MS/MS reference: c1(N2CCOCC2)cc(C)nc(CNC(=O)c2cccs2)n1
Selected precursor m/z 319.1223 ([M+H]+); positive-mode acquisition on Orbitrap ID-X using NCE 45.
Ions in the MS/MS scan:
86.0600 (372), 107.0604 (97), 110.0602 (24), 110.9899 (999), 164.1184 (24), 174.1028 (23), 192.1133 (518), 208.1322 (23), 235.1192 (38), 301.1122 (312), 319.1225 (239)
